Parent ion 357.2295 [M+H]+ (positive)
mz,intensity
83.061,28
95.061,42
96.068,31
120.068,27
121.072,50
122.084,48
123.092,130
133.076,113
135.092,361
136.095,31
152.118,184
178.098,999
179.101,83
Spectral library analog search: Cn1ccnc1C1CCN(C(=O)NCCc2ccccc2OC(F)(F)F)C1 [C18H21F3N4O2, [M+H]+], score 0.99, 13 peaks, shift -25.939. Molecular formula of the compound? C20H28N4O2. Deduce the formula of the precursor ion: C20H29N4O2+. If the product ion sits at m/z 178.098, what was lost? C11H17NO. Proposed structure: CCCOc1cccc(CCNC(=O)N2CCC(c3nccn3C)C2)c1. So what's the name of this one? 3-(1-methyl-1H-imidazol-2-yl)-N-[2-(3-propoxyphenyl)ethyl]pyrrolidine-1-carboxamide. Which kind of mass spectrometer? Bruker timsTOF Pro 2. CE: 40 eV. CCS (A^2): 180.7.
